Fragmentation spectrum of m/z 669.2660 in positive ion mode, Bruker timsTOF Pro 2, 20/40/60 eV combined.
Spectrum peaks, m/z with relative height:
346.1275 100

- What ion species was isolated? [2M+Na]+
- Write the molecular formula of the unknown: C17H17N5O2
- PRECURSOR_FORMULA: C34H34N10NaO4+
- Key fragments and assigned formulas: 346.1275 C17H17N5NaO2+
